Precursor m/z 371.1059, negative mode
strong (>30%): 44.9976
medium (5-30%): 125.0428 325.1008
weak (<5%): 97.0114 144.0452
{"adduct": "[M+HCOO]-", "candidate_formulas": "C10H17ClF2N6O2 (+2.3 ppm), C17H20ClFO3 (-2.5 ppm), C10H14N8O5 (-3.1 ppm), C18H18N2O2S (-3.7 ppm); 33 CHNOPSFCl formulas within 5 ppm", "formula": "C18H18N2O2S", "groups": "amide; pyridine; furan; thiophene", "smiles": "Cc1ccsc1CCC(=O)NCc1cncc(-c2ccoc2)c1", "instrument": "Orbitrap ID-X, MSn scans merged into one pseudo-MS2", "collision_energy": "stepped or merged NCE 15/20/40/60"}
